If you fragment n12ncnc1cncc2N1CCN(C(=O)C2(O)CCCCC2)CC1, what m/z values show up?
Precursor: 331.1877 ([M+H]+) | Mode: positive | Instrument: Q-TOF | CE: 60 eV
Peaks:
>30%: 79.0541, 81.0696, 82.0401, 109.0514, 162.0771, 205.1206
5-30%: 70.0649, 77.0382, 94.0398, 98.0608, 99.0810, 107.0606, 108.0574, 109.0760, 135.0668, 136.0877
CCS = 180.2
